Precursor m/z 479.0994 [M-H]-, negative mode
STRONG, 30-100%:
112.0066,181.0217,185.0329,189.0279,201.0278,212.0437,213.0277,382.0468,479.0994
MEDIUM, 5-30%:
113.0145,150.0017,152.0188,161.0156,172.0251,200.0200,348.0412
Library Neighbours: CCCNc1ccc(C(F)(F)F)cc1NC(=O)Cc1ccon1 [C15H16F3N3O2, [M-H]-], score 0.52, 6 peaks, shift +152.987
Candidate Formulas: C19H21F5N4OS2 (-2.1 ppm), C21H19F3N4O4S (-2.6 ppm), C11H23ClF2N10O3S2 (+2.9 ppm); 223 CHNOPSFCl formulas within 5 ppm
Formula: C21H19F3N4O4S
Smiles: Cc1cc(CSc2ccccc2C(=O)NCCNc2ccc(C(F)(F)F)cc2[N+](=O)[O-])on1
Instrument: Orbitrap ID-X, MSn scans merged into one pseudo-MS2
Collision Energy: NCE 15/20/40/60 merged
